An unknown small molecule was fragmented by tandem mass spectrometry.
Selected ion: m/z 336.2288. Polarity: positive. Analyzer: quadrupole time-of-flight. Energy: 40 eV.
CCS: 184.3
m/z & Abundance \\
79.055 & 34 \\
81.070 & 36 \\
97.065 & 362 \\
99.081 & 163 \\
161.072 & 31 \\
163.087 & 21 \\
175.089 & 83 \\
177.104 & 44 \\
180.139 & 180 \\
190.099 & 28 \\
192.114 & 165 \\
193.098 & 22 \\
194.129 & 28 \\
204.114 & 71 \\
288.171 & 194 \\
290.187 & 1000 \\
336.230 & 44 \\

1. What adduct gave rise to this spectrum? [M+H]+
2. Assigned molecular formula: C18H29N3O3
3. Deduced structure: C1CN(CC2CCOCC2)CCC1c1nc(C)c(C(=O)OCC)[nH]1
4. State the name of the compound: ethyl 4-methyl-2-{1-[(oxan-4-yl)methyl]piperidin-4-yl}-1H-imidazole-5-carboxylate
